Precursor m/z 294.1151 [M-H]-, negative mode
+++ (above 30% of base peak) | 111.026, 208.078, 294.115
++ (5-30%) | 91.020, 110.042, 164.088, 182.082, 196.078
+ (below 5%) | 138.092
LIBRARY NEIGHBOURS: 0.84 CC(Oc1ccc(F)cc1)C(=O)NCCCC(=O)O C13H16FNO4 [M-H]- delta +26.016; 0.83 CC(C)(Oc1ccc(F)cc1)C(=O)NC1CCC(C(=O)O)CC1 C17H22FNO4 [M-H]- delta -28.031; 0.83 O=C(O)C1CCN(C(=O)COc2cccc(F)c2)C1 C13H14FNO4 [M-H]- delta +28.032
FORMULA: C15H18FNO4
SMILES: CC(C)(Oc1ccc(F)cc1)C(=O)NC1CC(C(=O)O)C1
INSTRUMENT: Bruker timsTOF Pro 2
COLLISION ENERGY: stepped 20/40/60 eV
CCS: 169.5
